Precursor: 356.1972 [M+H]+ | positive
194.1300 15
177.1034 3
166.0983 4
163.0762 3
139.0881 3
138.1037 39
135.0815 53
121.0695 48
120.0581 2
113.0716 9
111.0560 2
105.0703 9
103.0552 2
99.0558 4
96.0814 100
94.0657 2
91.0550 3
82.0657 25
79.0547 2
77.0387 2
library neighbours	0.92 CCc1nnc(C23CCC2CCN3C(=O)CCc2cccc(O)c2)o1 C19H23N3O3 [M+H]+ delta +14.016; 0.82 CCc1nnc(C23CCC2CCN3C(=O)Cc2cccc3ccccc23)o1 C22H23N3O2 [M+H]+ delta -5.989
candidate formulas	C20H25N3O3 (+0.9 ppm), C12H29N5O5S (+2.8 ppm), C12H30ClN7OS (-6.1 ppm), C15H31F2N3S2 (-7.9 ppm); 44 CHNOPSFCl formulas within 10 ppm
formula	C20H25N3O3
fragments	138.1037 C7H12N3+; 135.0815 C9H11O+; 96.0814 C6H10N+
smiles	CCc1nnc(C23CCC2CCN3C(=O)CCc2cccc(OC)c2)o1
instrument	Bruker timsTOF Pro 2
collision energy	40 eV
ccs	178.8
